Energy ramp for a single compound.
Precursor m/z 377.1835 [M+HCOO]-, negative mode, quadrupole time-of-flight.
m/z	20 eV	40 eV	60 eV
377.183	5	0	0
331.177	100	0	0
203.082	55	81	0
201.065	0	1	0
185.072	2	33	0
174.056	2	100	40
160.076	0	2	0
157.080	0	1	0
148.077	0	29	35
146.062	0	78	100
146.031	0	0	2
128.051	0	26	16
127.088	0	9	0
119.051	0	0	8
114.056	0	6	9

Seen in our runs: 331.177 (C17H23N4O3-) tops the low-energy scan, 146.062 (C9H8NO-) tops the high-energy scan.
fragments: 331.177 C17H23N4O3-, 203.082 C11H11N2O2-, 185.072 C11H9N2O-, 174.056 C10H8NO2-, 148.077 C9H10NO-, 146.062 C9H8NO-, 128.051 C9H6N-
formula: C17H24N4O3
smiles: CNC(=O)c1cccc(CCNC(=O)N2CC(=O)N(C)C(C)C2)c1
